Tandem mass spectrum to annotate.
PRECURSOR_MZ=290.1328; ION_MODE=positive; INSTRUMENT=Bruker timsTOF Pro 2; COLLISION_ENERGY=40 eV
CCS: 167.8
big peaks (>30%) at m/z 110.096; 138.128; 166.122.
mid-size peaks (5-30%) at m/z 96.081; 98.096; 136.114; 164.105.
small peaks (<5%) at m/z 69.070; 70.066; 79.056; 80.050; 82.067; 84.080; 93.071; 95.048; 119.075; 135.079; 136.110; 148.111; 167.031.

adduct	[M+H]+
formula	C15H19N3OS
smiles	CC1CC2CCC(c3nc(-c4ccsc4)no3)CN2C1
